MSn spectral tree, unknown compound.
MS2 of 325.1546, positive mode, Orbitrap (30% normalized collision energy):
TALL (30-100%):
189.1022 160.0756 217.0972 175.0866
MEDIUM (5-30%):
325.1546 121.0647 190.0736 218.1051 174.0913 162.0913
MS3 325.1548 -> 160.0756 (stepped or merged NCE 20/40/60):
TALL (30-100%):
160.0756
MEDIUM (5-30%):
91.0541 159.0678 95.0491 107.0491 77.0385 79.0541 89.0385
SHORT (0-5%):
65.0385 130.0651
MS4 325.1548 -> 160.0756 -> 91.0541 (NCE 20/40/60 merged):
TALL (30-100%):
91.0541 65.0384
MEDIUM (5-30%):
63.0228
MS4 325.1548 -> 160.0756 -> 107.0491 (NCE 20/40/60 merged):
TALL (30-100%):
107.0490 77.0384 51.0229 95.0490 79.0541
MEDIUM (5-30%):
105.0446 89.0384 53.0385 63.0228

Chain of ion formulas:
C19H21N2O3+ -(C9H11NO2)-> C10H10NO+ -(C3H3NO)-> C7H7+
C19H21N2O3+ -(C9H11NO2)-> C10H10NO+ -(C3H3N)-> C7H7O+
Q: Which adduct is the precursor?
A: [M+H]+
Q: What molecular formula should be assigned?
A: C19H20N2O3
Q: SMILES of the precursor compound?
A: Cc1ccc(OCC(=O)NN=C2CCOc3c(C)cccc32)cc1
